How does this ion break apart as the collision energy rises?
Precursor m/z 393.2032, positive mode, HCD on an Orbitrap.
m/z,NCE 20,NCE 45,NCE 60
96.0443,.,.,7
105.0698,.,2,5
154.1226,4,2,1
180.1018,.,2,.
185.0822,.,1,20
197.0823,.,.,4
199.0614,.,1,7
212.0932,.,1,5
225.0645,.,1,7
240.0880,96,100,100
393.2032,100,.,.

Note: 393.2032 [C21H25N6O2+] is the top peak at low CE, replaced by 240.0880 [C12H10N5O+] once the energy is high.
Which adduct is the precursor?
[M+H]+
Fragment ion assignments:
240.0880 C12H10N5O+; 185.0822 C10H9N4+
From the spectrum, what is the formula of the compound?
C21H24N6O2
Write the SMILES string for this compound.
C12CC3CC1C(C3OC)N(C(=O)Nc1c(-c3cnn(C)c3)nc3ccccn13)C2
